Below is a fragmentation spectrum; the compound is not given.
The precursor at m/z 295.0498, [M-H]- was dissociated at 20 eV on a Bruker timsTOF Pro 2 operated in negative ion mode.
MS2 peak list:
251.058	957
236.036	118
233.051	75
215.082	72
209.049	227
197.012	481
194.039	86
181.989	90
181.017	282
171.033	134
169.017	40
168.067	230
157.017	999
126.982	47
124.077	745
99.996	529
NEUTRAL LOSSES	CO2 (carbon dioxide) to 251.058
FORMULA	C13H13ClN2O4
SMILES	Cc1oc(CN(C)C(=O)c2cc(Cl)c[nH]2)cc1C(=O)O
NAME	5-{[1-(4-chloro-1H-pyrrol-2-yl)-N-methylformamido]methyl}-2-methylfuran-3-carboxylic acid
